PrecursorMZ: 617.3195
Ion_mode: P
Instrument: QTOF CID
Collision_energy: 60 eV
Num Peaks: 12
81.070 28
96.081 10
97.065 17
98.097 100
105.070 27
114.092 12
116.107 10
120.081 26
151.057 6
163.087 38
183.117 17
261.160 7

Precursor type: [2M+H]+. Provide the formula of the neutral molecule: C16H24N2O2S. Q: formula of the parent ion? C32H49N4O4S2+. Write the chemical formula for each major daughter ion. 163.087 C9H11N2O+; 120.081 C8H10N+; 105.070 C8H9+; 98.097 C6H12N+; 81.070 C6H9+. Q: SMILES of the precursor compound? CSCc1cccc(CNC(=O)NC2CCC(O)CC2)c1.
